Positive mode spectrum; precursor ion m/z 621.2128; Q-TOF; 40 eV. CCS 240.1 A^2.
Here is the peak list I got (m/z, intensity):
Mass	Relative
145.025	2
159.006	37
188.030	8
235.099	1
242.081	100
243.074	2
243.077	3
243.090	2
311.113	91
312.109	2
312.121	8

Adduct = [2M+H]+
Formula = C14H13F3N4O
Groups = amide, benzene ring, piperidine, aryl fluoride
Smiles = O=C(c1ccc(F)c(F)c1F)N1CCC(n2ccnn2)CC1
